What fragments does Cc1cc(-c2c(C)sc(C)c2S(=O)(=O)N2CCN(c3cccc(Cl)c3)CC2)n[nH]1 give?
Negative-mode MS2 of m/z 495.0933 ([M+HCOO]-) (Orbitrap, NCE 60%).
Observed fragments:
191.0643  999 C10H11N2S- | 44.9977  125 | 205.0436  104 | 198.1032  96 | 195.0690  95 C10H12ClN2- | 126.0111  82 C6H5ClN- | 157.0766  73 | 189.0488  69 | 64.9698  69 HO2S- | 176.0410  64 C9H8N2S- | 152.0267  52 C8H7ClN- | 190.0567  46 C10H10N2S-
